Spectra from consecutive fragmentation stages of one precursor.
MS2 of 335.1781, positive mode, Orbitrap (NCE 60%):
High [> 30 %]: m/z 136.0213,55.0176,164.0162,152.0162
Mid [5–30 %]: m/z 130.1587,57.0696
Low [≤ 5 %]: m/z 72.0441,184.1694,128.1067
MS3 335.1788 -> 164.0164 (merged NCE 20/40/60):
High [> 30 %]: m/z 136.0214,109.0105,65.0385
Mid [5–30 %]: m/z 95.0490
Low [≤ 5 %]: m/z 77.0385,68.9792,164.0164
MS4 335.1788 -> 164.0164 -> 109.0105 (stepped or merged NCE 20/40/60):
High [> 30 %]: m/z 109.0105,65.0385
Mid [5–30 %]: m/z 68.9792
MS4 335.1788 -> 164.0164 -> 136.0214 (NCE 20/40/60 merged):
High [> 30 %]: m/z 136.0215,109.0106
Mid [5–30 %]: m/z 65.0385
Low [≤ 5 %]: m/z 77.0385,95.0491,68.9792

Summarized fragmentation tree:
C18H27N2O2S+ -(C10H21NO)-> C8H6NOS+ -(C2HNO)-> C6H5S+
C18H27N2O2S+ -(C10H21NO)-> C8H6NOS+ -(CO)-> C7H6NS+
{"adduct": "[M+H]+", "formula": "C18H26N2O2S", "smiles": "CCCCN(CCCC)C(=O)CCn1c(=O)sc2ccccc21"}
